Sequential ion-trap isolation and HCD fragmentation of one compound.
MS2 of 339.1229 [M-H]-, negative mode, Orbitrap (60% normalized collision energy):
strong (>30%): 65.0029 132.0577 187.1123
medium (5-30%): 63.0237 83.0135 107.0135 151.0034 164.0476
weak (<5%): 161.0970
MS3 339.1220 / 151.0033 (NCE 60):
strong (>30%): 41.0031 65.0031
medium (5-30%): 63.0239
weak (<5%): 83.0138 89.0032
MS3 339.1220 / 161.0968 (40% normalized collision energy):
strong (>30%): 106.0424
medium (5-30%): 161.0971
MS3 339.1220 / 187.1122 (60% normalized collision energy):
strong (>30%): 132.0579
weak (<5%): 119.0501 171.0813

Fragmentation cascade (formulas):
C20H19O5-, minus C13H16O gives C7H3O4-
C20H19O5-, minus C9H6O4 gives C11H13O-
C20H19O5-, minus C7H4O4 gives C13H15O-
{"formula": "C20H20O5", "smiles": "CC(C)=CCc1cc(C2CC(=O)c3c(O)cc(O)cc3O2)ccc1O", "name": "Licoflavanone"}
